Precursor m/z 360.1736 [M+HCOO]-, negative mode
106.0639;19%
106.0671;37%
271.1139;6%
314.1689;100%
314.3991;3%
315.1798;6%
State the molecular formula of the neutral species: C18H22FN3O
Annotation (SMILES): CN(C)Cc1ccc(CNC(=O)c2[nH]ccc2C2CC2)cc1F
Instrument: Bruker timsTOF Pro 2
Collision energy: 40 eV
CCS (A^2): 195.1
